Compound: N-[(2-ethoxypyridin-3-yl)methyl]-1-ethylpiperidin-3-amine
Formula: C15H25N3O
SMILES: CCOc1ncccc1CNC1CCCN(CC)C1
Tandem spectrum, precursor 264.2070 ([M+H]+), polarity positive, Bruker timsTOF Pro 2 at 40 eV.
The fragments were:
80.050,6 <C5H6N+>
84.081,31 <C5H10N+>
92.050,4 <C6H6N+>
108.045,18 <C6H6NO+>
110.097,3 <C7H12N+>
112.113,100 <C7H14N+>
136.076,5 <C8H10NO+>
